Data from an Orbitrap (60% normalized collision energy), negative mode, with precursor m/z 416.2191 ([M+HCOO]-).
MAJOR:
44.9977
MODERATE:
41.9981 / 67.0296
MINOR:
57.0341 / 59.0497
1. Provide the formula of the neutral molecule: C21H29N3O3
2. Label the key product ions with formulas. 67.0296 C3H3N2-, 57.0341 C3H5O-, 41.9981 CNO-
3. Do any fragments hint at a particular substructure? 41.9981 = cyanate
4. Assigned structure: CC(C)OCc1ccccc1CC(=O)NC1CC(Cn2cccn2)CC1O
